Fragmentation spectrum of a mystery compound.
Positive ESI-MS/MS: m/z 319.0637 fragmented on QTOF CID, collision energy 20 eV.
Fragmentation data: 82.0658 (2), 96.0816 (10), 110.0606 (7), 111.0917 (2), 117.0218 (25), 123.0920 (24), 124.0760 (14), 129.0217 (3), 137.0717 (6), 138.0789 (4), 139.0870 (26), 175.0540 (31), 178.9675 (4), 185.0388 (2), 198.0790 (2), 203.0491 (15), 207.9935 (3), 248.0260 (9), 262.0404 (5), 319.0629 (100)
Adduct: [M+H]+
Formula: C11H15ClN4O3S
Smiles: Cn1ncc(Cl)c1S(=O)(=O)N1CCCC2C(=O)NCC21
